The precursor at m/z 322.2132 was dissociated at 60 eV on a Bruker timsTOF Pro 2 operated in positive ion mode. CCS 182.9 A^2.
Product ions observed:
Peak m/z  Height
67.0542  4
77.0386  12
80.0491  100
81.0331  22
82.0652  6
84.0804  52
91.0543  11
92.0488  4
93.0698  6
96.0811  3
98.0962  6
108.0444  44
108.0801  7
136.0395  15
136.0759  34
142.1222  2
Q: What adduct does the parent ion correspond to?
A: [M+H]+
Q: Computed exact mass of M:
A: 321.2052
Q: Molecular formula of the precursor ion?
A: C17H28N3O3+
Q: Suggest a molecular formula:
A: C17H27N3O3
Q: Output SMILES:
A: CCOc1cccc(CC(=O)N2CCC(N(C)CCO)C2C)n1
